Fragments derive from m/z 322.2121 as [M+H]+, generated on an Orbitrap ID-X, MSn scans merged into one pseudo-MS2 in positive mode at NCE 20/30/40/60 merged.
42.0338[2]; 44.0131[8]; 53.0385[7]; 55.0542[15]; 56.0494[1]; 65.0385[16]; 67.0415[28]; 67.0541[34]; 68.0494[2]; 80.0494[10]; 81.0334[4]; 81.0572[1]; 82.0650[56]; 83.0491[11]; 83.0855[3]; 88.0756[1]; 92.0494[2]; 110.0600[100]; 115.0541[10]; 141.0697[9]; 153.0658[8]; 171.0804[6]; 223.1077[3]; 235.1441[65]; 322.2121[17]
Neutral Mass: 321.2052
Formula: C17H27N3O3
Neutral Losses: C4H9NO (morpholine) to 235.1441
Smiles: O=C(NCC(c1ccco1)N1CCOCC1)NC1CCCCC1
